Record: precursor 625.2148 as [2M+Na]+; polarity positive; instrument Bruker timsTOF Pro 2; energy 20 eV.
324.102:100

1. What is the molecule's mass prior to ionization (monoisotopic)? 301.1126
2. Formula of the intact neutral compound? C14H17F2NO4
3. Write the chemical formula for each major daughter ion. 324.102 C14H17F2NNaO4+
